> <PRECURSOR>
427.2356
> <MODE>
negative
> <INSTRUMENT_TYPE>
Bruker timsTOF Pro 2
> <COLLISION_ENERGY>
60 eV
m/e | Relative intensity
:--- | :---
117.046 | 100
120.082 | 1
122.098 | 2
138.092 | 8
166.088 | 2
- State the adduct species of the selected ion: [M+HCOO]-
- So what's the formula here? C22H30N4O2
- Predicted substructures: amide; benzene ring; piperidine; imidazole
- Putative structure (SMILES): CC(=O)NC1(C(=O)N2CCCC(Cn3cnc4ccccc43)C2)CCCCC1
- Chemical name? N-(1-{3-[(1H-1,3-benzodiazol-1-yl)methyl]piperidine-1-carbonyl}cyclohexyl)acetamide
